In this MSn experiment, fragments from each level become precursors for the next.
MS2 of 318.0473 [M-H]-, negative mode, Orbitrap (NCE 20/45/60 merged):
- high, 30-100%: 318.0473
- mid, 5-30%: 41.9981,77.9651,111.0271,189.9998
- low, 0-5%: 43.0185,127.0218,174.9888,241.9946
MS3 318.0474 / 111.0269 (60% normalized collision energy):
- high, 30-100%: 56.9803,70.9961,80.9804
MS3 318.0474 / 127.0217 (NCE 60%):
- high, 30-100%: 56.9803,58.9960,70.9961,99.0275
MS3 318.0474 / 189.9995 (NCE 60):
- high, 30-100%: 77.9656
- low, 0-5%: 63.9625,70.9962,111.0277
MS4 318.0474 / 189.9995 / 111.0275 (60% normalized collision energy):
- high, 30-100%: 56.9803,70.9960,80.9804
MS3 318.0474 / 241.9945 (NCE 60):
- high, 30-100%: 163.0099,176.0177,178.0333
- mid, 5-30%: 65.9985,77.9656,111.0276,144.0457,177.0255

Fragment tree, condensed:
C12H16NO5S2-, minus C6H9NO5S gives C6H7S-
C12H16NO5S2-, minus C6H8O3 gives C6H8NO2S2-, minus HNO2S gives C6H7S-
C12H16NO5S2-, minus C3H8O2 gives C9H8NO3S2-
Molecular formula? C12H17NO5S2. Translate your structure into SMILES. C1CCOC(CC(=O)NS(=O)(=O)c2cc(C)c(C)s2)O1. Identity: N-[(4,5-dimethylthiophen-2-yl)sulfonyl]-2-(1,3-dioxan-2-yl)acetamide.
